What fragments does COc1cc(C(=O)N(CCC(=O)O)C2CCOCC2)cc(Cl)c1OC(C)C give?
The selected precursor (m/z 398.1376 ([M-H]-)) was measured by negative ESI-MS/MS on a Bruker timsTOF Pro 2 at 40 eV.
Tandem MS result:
183.993 <1.00>
326.117 <0.80>
157.006 <0.79>
283.060 <0.60>
326.106 <0.29>
155.997 <0.25>
282.052 <0.07>
238.027 <0.07>
268.040 <0.05>
225.013 <0.02>
CCS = 205.6
